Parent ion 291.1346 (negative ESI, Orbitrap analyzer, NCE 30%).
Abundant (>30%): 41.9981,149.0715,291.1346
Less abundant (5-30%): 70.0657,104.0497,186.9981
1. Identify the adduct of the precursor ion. [M-H]-
2. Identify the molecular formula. C15H20N2O4
3. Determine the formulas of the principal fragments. 149.0715 C8H9N2O-; 104.0497 C7H6N-; 70.0657 C4H8N-; 41.9981 CNO-
4. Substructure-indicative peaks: 41.9981 = cyanate
5. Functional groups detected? carboxylic acid, urea, benzene ring
6. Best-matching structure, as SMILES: O=C(NCc1cccc(C(=O)O)c1)NC1CC(C)OC1C
7. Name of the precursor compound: 3-({[(2,5-dimethyloxolan-3-yl)carbamoyl]amino}methyl)benzoic acid
